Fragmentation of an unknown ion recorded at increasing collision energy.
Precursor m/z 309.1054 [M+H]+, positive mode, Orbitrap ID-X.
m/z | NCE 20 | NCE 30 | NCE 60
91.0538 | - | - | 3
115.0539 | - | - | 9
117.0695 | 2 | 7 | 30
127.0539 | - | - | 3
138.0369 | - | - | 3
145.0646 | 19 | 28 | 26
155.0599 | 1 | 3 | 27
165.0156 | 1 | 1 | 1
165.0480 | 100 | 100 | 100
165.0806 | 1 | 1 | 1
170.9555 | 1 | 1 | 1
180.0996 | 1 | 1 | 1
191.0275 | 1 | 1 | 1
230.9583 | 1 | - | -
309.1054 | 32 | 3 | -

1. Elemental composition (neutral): C18H16N2OS
2. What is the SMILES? Cc1ccc2nc(NC(=O)C3CC3c3ccccc3)sc2c1
